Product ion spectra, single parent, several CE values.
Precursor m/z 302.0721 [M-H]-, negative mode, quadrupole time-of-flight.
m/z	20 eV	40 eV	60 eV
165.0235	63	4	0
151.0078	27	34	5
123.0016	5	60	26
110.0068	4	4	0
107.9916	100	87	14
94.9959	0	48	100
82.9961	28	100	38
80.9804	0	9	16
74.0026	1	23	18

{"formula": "C13H13N5O2S", "name": "N-[1-(furan-2-yl)ethyl]-2-[5-(thiophen-2-yl)-2H-1,2,3,4-tetrazol-2-yl]acetamide", "smiles": "CC(NC(=O)Cn1nnc(-c2cccs2)n1)c1ccco1"}
